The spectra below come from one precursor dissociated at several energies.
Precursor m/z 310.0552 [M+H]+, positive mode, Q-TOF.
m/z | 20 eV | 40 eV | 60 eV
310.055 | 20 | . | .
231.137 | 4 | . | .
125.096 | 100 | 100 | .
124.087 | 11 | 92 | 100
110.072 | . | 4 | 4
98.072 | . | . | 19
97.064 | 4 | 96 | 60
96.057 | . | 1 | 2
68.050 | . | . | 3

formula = C13H16BrN3O
smiles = n1(CC)c(C)nnc1COc1ccc(Br)cc1C
name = 3-[(4-bromo-2-methylphenoxy)methyl]-4-ethyl-5-methyl-4H-1,2,4-triazole
